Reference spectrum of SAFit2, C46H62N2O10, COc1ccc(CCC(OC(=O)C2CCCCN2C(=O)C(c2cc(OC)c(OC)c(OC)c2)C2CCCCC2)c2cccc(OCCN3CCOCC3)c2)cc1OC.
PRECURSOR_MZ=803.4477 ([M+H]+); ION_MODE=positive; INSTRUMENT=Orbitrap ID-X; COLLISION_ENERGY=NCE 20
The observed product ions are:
(130.0858, 79) = C6H12NO2+
(151.0749, 45) = C9H11O2+
(263.1639, 31) = C16H23O3+
(384.2169, 100) = C23H30NO4+
(420.2388, 11) = C23H34NO6+
